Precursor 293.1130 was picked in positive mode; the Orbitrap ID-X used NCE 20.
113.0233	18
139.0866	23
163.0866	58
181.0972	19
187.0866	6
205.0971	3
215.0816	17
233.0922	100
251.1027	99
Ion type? [M+H]+. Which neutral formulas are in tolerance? C12H18F2N2O2S (+0.1 ppm), C14H16N2O5 (-0.7 ppm), C8H17N6O4P (+2.9 ppm), C11H17FN2O6 (-4.6 ppm); 18 CHNOPSFCl formulas within 5 ppm. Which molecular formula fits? C14H16N2O5. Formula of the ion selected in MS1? C14H17N2O5+. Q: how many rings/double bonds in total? 8. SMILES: COc1ccc(NC(C)=O)c(NC(=O)C2CC2C(=O)O)c1.
